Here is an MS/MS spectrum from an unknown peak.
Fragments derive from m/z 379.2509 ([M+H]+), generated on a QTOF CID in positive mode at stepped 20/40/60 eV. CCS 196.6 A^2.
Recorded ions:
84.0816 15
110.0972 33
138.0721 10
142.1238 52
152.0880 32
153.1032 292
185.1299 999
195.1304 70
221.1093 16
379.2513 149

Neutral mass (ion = [M+H]+): 379.2509 - 1.0073 = 378.2436 Da.
Taking C20H31FN4O2 from the 31 candidates at 10 ppm (+1.4 ppm error, RDBE 7).
Observed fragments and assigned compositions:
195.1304 C11H16FN2+, loss of C9H16N2O2
185.1299 C9H17N2O2+, loss of C11H15FN2
152.0880 C9H11FN+, loss of C11H21N3O2
142.1238 C8H16NO+, loss of C12H16FN3O
110.0972 C7H12N+, loss of C13H20FN3O2
Structural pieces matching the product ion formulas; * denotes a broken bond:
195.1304 *N1CCN(c2ccccc2F)CC1C
185.1299 *C(=O)NC1CCN(CCOC)CC1
142.1238 *C1CCN(CCOC)CC1
110.0972 *CCN1CCC(*)CC1
Structure: COCCN1CCC(NC(=O)N2CCN(c3ccccc3F)CC2C)CC1 (C20H31FN4O2).
